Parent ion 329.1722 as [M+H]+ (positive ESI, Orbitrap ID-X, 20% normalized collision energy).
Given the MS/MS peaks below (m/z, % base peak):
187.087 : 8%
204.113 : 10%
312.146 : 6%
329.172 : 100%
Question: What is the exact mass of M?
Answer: 328.1648
Question: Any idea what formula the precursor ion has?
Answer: C16H21N6O2+
Question: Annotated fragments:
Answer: 312.146 C16H18N5O2+; 204.113 C11H14N3O+; 187.087 C11H11N2O+
Question: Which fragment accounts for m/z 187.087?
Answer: C11H11N2O+
Question: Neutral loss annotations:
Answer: H3N (ammonia) to 312.146
Question: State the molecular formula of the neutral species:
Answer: C16H20N6O2
Question: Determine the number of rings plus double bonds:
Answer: 10
Question: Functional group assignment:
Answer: amide, pyridine, piperidine, pyrazole
Question: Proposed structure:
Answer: CNC(=O)c1ccn(C2CCCN(c3ccncc3C(N)=O)C2)n1
